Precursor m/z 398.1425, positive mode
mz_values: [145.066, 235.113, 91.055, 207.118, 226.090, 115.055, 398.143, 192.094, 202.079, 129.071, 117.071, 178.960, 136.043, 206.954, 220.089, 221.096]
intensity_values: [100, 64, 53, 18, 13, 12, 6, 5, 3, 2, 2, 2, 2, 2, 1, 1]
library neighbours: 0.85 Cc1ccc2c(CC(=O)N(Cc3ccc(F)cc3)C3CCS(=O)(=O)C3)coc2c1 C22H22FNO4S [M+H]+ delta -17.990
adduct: [M+H]+
neutral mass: 397.1348
formula: C22H23NO4S
precursor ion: C22H24NO4S+
rdbe: 12
groups: amide, sulfone, benzene ring, furan
smiles: Cc1ccc2occ(CC(=O)N(Cc3ccccc3)C3CCS(=O)(=O)C3)c2c1
instrument: Bruker timsTOF Pro 2
collision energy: stepped 20/40/60 eV
ccs: 190.8
